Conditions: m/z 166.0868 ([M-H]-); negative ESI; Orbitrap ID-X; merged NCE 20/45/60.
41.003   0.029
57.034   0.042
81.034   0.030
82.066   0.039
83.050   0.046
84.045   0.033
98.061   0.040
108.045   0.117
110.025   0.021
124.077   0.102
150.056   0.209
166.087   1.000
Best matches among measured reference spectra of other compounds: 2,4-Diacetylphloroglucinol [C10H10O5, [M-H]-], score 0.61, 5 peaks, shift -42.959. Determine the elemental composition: C9H13NO2. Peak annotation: 150.056 C8H8NO2-, 124.077 C7H10NO-, 108.045 C6H6NO-, 98.061 C5H8NO-, 84.045 C4H6NO-, 83.050 C5H7O-, 82.066 C5H8N-, 57.034 C3H5O-.
